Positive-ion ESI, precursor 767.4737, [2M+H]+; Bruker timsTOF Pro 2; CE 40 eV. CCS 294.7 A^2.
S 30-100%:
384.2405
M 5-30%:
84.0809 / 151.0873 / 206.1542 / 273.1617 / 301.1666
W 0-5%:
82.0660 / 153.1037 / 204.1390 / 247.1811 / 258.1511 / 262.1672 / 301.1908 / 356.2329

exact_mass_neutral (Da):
383.2321
Formula, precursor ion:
C42H59N10O4+
Product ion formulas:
384.2405 C21H30N5O2+; 301.1666 C16H21N4O2+; 206.1542 C13H20NO+; 84.0809 C5H10N+; 82.0660 C5H8N+
Deduce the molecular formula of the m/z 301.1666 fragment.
C16H21N4O2+
Can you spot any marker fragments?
84.0809 = tetrahydropyridinium (piperidine type)
Predicted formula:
C21H29N5O2
Ring/double-bond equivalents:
10
Which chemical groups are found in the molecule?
amide, secondary amine, benzene ring, piperidine
Best-matching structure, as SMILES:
Cc1ccc(C)c(OC2CCN(C(=O)c3cn(C4CCNCC4)nn3)CC2)c1
